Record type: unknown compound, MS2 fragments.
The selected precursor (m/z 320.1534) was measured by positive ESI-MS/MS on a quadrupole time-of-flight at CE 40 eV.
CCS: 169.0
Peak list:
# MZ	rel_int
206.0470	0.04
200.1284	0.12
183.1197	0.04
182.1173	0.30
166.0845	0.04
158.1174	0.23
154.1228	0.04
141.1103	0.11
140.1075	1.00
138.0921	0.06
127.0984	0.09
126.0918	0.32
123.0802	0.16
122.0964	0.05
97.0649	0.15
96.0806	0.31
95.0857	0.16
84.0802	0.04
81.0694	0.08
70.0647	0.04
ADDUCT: [M+H]+
FORMULA: C14H25NO5S
SMILES: CC(C)(C)S(=O)(=O)CC(=O)N1CCCC(CCC(=O)O)C1
NAME: 3-{1-[2-(2-methylpropane-2-sulfonyl)acetyl]piperidin-3-yl}propanoic acid
